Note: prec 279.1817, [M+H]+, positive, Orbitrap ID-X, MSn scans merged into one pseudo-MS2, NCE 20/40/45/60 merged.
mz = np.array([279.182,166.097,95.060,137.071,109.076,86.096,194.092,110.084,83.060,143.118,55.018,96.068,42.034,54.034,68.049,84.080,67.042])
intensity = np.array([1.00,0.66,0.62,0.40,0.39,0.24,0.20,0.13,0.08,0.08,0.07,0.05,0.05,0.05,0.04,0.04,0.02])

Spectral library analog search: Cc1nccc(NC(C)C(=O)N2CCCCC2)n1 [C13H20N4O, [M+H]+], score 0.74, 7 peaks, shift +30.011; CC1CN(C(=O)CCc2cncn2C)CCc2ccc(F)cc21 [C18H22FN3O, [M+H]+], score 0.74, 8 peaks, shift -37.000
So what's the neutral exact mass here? 278.1743
Candidate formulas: C14H22N4O2 (+0.5 ppm), C14H30OS2 (+2.2 ppm), C11H23FN4O3 (-3.6 ppm), C9H23ClN8 (+3.6 ppm)
From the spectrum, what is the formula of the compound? C14H22N4O2
Assigned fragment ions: 194.092 C9H12N3O2+; 166.097 C8H12N3O+; 137.071 C7H9N2O+; 110.084 C6H10N2+; 109.076 C6H9N2+; 95.060 C5H7N2+; 86.096 C5H12N+; 83.060 C4H7N2+
What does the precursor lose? C5H11N (piperidine) to 194.092
Sum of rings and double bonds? 6
What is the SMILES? n1(C)cncc1CCC(=O)NCC(=O)N1CCCCC1
